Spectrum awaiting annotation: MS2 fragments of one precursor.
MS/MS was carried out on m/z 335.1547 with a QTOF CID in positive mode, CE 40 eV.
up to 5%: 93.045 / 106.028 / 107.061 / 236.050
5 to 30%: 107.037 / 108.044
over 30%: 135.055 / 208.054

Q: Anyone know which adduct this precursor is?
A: [M+H]+
Q: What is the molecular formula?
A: C16H22N4O2S
Q: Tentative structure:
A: Cc1occc1-c1nnc(SCC(=O)N2CCC(C)CC2)n1C
